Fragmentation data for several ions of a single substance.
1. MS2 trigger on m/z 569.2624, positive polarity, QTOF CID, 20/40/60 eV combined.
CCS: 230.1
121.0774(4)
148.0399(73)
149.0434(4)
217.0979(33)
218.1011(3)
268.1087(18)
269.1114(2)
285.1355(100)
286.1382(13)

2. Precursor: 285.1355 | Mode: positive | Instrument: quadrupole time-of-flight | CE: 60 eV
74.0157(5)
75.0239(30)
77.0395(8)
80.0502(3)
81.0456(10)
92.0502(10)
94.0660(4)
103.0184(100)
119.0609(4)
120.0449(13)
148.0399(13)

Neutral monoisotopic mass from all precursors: 284.1276 from 569.2624 as [2M+H]+; 284.1282 from 285.1355 as [M+H]+.
Formula	C15H16N4O2
Fragments	from the [M+H]+ precursor, 148.0399 C8H6NO2+, 120.0449 C7H6NO+, 103.0184 C7H3O+, 81.0456 C4H5N2+, 75.0239 C6H3+
Name	4-[2-(1H-pyrazol-4-yl)pyrrolidine-1-carbonyl]benzamide
Smiles	NC(=O)c1ccc(C(=O)N2CCCC2c2cn[nH]c2)cc1
